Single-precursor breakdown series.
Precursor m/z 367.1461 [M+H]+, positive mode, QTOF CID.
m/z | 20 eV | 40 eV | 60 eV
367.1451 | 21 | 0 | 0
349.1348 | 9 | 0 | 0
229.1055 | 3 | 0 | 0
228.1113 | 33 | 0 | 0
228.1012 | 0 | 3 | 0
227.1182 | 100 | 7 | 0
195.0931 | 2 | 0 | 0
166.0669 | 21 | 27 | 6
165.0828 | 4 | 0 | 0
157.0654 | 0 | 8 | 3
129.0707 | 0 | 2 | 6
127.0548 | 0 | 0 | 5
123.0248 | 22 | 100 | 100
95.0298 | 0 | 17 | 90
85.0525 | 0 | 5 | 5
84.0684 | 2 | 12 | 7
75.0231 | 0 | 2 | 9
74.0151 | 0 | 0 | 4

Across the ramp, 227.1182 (C14H15N2O+) is the base peak at the low end and 123.0248 (C7H4FO+) at the high end.
FRAGMENTS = 227.1182 C14H15N2O+; 166.0669 C9H9FNO+; 123.0248 C7H4FO+; 95.0298 C6H4F+; 84.0684 C4H8N2+
FORMULA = C21H19FN2O3
SMILES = O=C(COc1ccc2ccccc2c1)NCCNC(=O)c1ccc(F)cc1
NAME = N-{2-[(4-fluorophenyl)formamido]ethyl}-2-(naphthalen-2-yloxy)acetamide
